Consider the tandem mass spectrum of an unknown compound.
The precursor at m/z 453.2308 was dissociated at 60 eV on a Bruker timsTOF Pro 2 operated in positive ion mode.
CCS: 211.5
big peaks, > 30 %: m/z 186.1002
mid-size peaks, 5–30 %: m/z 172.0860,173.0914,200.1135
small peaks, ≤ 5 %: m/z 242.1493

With [M+Na]+ as the ion type, we get M = 453.2308 - 22.9892 = 430.2416.
Elemental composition C23H34N4O2S (+3.1 ppm, RDBE 9), picked from 95 formulas within 10 ppm.
Taking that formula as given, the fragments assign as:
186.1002 C9H13N3Na+, loss of C14H21NO2S
172.0860 C10H10N3+, loss of C13H24NNaO2S
It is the C23H34N4O2S compound drawn as Cc1c(C)c(C)c(S(=O)(=O)N2CCCC(c3nnc4n3CCCCC4)C2)c(C)c1C.
